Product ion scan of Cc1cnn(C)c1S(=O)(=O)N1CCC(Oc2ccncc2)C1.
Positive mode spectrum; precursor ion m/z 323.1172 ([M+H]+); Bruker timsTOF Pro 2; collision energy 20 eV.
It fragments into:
- major: 96.045, 323.118, 228.081, 159.023
- moderate: 230.078
- minor: 254.062
Ion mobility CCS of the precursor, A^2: 174.0
